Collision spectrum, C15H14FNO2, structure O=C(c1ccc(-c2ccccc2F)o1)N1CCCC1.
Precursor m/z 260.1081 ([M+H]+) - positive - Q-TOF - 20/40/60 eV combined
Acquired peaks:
mass/charge;Abundance;ion
260.109;674;C15H15FNO2+
189.035;582;C11H6FO2+
133.045;999;C9H6F+
107.030;37;
98.060;54;C5H8NO+
83.029;32;
